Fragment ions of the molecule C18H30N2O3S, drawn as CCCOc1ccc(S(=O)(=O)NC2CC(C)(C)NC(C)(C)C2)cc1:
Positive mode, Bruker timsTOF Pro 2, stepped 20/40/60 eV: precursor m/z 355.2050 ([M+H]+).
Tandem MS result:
strong (>30%): 355.205 [C18H31N2O3S+]
medium (5-30%): 93.034 [C6H5O+] 109.029 123.117 [C9H15+] 135.081 [C9H11O+] 140.144 [C9H18N+] 156.996 [C6H5O3S+] 199.043 [C9H11O3S+] 282.116 [C14H20NO3S+]
weak (<5%): 81.070 [C6H9+] 84.081 [C5H10N+] 163.087
CCS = 190.3
